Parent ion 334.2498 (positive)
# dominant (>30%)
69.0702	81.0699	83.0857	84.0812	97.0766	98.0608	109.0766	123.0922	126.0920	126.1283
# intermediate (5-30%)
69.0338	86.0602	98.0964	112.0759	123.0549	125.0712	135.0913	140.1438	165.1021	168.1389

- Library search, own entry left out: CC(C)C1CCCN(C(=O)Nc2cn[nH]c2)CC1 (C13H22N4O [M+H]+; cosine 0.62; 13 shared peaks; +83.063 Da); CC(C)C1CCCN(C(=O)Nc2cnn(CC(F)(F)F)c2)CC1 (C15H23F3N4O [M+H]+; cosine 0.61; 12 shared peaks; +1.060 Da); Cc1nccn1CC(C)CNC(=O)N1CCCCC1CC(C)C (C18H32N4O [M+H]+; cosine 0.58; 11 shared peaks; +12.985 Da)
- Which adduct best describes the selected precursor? [M+H]+
- Deduce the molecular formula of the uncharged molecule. C19H31N3O2
- Common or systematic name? 3-tert-butyl-1-[(2S,3S)-2-(1,5-dimethyl-1H-pyrazol-4-yl)oxolane-3-carbonyl]piperidine
- Connectivity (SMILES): Cc1c(C2OCCC2C(=O)N2CCCC(C(C)(C)C)C2)cnn1C
- MS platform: Bruker timsTOF Pro 2
- Which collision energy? 60 eV
- CCS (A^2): 190.0
